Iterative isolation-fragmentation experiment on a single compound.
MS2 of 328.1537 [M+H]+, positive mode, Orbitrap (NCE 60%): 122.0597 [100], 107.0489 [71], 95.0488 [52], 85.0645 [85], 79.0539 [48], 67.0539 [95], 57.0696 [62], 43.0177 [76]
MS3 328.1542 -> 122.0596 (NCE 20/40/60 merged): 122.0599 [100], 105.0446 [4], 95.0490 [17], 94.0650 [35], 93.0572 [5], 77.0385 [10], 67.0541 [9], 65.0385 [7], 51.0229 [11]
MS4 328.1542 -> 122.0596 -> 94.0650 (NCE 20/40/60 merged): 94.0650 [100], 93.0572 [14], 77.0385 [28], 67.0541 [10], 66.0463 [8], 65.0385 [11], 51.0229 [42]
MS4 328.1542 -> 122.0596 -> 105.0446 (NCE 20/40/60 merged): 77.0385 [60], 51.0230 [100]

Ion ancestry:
C19H22NO4+ -(C12H14O3)-> C7H8NO+ -(CO)-> C6H8N+
Formula: C19H21NO4
Smiles: O=C(COc1ccccc1)Nc1cccc(OCC2CCCO2)c1
